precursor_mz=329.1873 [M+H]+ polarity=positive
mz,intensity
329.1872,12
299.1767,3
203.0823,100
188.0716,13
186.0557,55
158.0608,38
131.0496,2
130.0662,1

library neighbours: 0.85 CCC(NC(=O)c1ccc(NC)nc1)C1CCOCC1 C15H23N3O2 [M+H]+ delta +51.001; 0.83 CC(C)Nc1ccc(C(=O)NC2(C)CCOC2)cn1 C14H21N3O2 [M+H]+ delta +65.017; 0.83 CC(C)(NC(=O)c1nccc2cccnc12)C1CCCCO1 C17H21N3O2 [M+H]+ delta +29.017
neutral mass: 328.1787
candidate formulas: C16H25FN2O4 (+0.6 ppm), C19H24N2O3 (+4.1 ppm), C17H26F2N2S (+4.7 ppm), C11H28N4O5S (+6.0 ppm), C15H28F3O2P (+6.5 ppm); 37 CHNOPSFCl formulas within 10 ppm
formula: C19H24N2O3
fragments: 299.1767 C18H23N2O2+; 203.0823 C11H11N2O2+; 188.0716 C11H10NO2+; 186.0557 C11H8NO2+; 158.0608 C10H8NO+
neutral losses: CH2O (formaldehyde) to 299.1767
rdbe: 9
groups: amide, phenol, alcohol, benzene ring, pyridine
smiles: c1(O)ccc2nc(C)c(C(=O)NC(C3CC3)C(C)(C)CO)cc2c1
instrument: Bruker timsTOF Pro 2
collision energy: 40 eV
ccs: 184.8
